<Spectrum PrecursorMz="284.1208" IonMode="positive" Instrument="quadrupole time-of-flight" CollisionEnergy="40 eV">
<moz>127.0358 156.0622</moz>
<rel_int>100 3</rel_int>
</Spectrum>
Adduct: [M+H]+
Candidate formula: C13H15F2N3O2
Fragment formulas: 156.0622 C8H8F2N+, 127.0358 C7H5F2+
What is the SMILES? NC(=O)C1CN(Cc2c(F)cccc2F)CC1C(N)=O
Name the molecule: 1-[(2,6-difluorophenyl)methyl]pyrrolidine-3,4-dicarboxamide
